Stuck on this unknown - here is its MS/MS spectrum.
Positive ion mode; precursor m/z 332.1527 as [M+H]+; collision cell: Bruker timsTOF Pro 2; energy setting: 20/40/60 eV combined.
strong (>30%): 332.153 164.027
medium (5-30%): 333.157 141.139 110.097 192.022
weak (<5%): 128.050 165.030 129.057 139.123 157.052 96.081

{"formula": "C18H22ClN3O", "smiles": "CN1CC2CCCN(C(=O)Cc3c[nH]c4ccc(Cl)cc34)C2C1"}
